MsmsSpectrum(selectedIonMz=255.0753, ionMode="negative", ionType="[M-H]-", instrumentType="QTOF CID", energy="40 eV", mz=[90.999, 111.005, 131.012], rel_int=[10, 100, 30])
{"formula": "C12H11F3N2O", "smiles": "c1(F)cc(F)c(F)cc1C(=O)NC(CC)CC#N"}
